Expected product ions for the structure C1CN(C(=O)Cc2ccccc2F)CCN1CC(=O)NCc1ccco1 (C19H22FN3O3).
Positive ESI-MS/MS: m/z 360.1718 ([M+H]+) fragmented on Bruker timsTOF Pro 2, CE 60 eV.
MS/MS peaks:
70.065|13 C4H8N+ / 81.034|43 C5H5O+ / 83.029|7 / 84.069|8 C4H8N2+ / 97.076|2 C5H9N2+ / 99.092|34 C5H11N2+ / 109.045|100 C7H6F+ / 135.061|3 / 206.098|4 C12H13FNO+
Ion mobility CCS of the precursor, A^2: 190.6
